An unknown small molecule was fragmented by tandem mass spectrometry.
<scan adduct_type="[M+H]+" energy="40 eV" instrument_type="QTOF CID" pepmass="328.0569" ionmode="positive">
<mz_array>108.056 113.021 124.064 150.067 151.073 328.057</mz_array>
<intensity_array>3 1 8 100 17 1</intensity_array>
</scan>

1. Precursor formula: C13H12F2N3O3S+
2. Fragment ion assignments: 150.067 C7H8N3O+; 124.064 C6H8N2O+
3. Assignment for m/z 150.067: C7H8N3O+
4. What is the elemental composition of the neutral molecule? C13H11F2N3O3S
5. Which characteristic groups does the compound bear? sulfonamide, benzene ring, pyrimidine, aryl fluoride
6. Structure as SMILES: Cc1cc(=O)n2c(n1)N(S(=O)(=O)c1cc(F)cc(F)c1)CC2
7. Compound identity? 1-(3,5-difluorobenzenesulfonyl)-7-methyl-1H,2H,3H,5H-imidazo[1,2-a]pyrimidin-5-one
